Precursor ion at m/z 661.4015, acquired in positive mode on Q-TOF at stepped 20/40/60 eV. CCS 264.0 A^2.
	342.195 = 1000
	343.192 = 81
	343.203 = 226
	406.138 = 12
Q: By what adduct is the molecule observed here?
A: [2M+Na]+
Q: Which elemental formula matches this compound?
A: C18H26FN3O
